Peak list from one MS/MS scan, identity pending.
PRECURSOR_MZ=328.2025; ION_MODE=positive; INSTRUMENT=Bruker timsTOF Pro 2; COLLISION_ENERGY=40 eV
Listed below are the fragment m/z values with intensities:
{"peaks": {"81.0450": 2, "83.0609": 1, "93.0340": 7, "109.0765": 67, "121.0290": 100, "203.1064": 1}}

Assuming [M+H]+, what neutral mass results? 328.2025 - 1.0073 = 327.1952 Da.
Taking C19H25N3O2 from the 27 candidates at 10 ppm (+1.7 ppm error, RDBE 9).
Formulas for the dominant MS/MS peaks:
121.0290 C7H5O2+, loss of C12H21N3
109.0765 C6H9N2+, loss of C13H17NO2
93.0340 C6H5O+, loss of C13H21N3O
Which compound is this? 4-(cyclohexyloxy)-N-[1-(1-methyl-1H-imidazol-2-yl)ethyl]benzamide, C19H25N3O2, SMILES CC(NC(=O)c1ccc(OC2CCCCC2)cc1)c1nccn1C.
